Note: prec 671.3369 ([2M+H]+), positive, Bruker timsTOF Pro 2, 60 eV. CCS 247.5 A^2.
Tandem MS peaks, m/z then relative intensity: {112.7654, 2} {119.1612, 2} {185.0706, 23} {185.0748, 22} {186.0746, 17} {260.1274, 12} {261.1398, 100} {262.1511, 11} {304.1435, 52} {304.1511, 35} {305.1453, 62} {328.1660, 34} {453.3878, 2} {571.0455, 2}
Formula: C20H21N3O2
Fragments: 304.1435 C19H18N3O+, 185.0706 C11H9N2O+
Groups: amide, methoxy, benzene ring, pyrazole
Smiles: COCc1cccc(CNC(=O)c2ccc(-n3nccc3C)cc2)c1
Name: N-{[3-(methoxymethyl)phenyl]methyl}-4-(5-methyl-1H-pyrazol-1-yl)benzamide
